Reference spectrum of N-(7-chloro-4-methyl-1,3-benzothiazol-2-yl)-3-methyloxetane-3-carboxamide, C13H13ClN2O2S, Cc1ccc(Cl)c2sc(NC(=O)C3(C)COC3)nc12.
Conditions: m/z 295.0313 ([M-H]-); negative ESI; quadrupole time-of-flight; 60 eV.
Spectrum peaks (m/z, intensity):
<mz>90.035 109.041 132.999 159.002 160.010 161.017 181.985 195.987 196.994 197.979 265.021</mz>
<intensity>3 11 14 100 10 3 5 83 8 14 8</intensity>
<ann>"" "" "C7H3NS-" "C8H3N2S-" "C8H4N2S-" "C8H5N2S-" "C8H5ClNS-" "" "C8H6ClN2S-" "" "C12H10ClN2OS-"</ann>
